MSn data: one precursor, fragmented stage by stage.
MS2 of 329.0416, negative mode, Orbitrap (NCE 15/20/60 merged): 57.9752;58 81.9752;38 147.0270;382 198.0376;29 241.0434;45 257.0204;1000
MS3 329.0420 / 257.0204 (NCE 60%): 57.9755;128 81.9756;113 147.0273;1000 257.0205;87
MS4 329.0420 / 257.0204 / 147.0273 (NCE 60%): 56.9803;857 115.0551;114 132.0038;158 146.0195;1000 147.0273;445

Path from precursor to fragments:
C16H13N2O2S2-, minus C3H4O2 gives C13H9N2S2-
Q: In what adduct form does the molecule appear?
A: [M-H]-
Q: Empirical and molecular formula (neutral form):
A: C16H14N2O2S2
Q: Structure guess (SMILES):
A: Cc1ccc(-c2csc3ncnc(SCCC(=O)O)c23)cc1
Q: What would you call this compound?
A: TTP 22
